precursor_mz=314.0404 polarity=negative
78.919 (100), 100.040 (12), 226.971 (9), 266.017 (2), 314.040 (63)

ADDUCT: [M-H]-
FORMULA: C13H18BrNO3
FRAGMENTS: 100.040 C4H6NO2-, 78.919 Br-
SMILES: Cc1cc(C)c(Br)c(C(=O)NC(C)(CO)CO)c1
NAME: 2-bromo-N-(1,3-dihydroxy-2-methylpropan-2-yl)-3,5-dimethylbenzamide
INSTRUMENT: Bruker timsTOF Pro 2
COLLISION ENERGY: stepped 20/40/60 eV
CCS: 165.7
